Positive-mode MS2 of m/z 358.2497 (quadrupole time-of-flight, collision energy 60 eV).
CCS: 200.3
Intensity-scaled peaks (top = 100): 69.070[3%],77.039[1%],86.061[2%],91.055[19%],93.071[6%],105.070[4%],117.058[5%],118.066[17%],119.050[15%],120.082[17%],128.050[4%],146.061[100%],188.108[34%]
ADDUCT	[M+H]+
FORMULA	C21H31N3O2
SMILES	CC1CCC(NC(=O)NCCCC(=O)N2Cc3ccccc3C2)CC1C
NAME	3-[4-(2,3-dihydro-1H-isoindol-2-yl)-4-oxobutyl]-1-(3,4-dimethylcyclohexyl)urea
